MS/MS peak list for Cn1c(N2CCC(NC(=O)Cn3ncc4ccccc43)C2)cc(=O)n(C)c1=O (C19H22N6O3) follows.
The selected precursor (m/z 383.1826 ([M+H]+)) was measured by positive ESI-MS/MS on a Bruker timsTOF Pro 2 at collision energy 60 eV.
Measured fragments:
{77.040, 103} = C6H5+; {82.030, 107} = C4H4NO+; {84.046, 58} = C4H6NO+; {94.066, 138} = C6H8N+; {95.061, 41} = C5H7N2+; {103.055, 209}; {104.050, 157}; {122.061, 39}; {131.061, 999} = C8H7N2+; {151.087, 163}; {208.109, 73} = C10H14N3O2+
CCS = 186.0
